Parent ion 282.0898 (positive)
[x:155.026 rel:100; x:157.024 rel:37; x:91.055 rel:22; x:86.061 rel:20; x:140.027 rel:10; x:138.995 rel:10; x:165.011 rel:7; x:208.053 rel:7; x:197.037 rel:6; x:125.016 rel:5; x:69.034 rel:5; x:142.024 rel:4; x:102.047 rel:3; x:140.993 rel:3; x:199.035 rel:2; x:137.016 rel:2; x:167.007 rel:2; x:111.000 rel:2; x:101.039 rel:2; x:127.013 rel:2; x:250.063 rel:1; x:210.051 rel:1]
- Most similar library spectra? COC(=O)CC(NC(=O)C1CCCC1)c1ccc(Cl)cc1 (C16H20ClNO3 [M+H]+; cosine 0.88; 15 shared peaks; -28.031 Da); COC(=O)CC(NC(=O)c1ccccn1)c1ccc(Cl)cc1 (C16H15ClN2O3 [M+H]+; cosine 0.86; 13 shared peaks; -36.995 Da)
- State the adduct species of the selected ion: [M+H]+
- Molecular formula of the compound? C14H16ClNO3
- Diagnostic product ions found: 125.016 = chlorobenzyl, 91.055 = benzyl/tropylium
- SMILES: COC(=O)CC(NC(=O)C1CC1)c1ccc(Cl)cc1
- Which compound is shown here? methyl 3-(4-chlorophenyl)-3-(cyclopropylformamido)propanoate
- Instrument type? Bruker timsTOF Pro 2
- CE: stepped 20/40/60 eV
- Collision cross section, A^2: 165.2
